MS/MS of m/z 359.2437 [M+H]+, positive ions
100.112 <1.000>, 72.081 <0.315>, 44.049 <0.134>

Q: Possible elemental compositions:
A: C17H34ClF3N2 (+0.5 ppm), C20H30N4O2 (-1.3 ppm), C13H30N10S (-3.2 ppm); 13 CHNOPSFCl formulas within 5 ppm
Q: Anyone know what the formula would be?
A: C20H30N4O2
Q: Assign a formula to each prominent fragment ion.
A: 100.112 C6H14N+; 72.081 C4H10N+; 44.049 C2H6N+
Q: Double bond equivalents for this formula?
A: 8
Q: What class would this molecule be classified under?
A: Cinnamic acids and derivatives
Q: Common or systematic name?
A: Pracinostat
Q: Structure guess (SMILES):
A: CCCCc1nc2cc(C=CC(=O)NO)ccc2n1CCN(CC)CC
Q: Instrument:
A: Orbitrap ID-X
Q: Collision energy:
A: NCE 60
